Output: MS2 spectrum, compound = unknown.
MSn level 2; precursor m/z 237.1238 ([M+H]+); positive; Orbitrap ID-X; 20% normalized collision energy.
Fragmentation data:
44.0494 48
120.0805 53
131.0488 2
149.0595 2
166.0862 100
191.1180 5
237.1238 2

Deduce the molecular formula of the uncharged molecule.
C12H16N2O3
What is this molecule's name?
Ala-phe
Enter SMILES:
CC(N)C(=O)NC(Cc1ccccc1)C(=O)O
